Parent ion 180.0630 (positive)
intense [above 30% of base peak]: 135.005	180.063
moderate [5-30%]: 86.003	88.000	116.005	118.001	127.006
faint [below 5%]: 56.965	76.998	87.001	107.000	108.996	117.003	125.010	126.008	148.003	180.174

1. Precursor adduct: [M+Na]+
2. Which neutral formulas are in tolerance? C7H11NO3 (-0.7 ppm)
3. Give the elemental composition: C7H11NO3
4. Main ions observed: 135.005 C5H4NaO3+
5. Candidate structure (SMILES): CN(C)C(=O)C1CC1C(=O)O
6. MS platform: Orbitrap ID-X
7. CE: NCE 15/20/60 merged
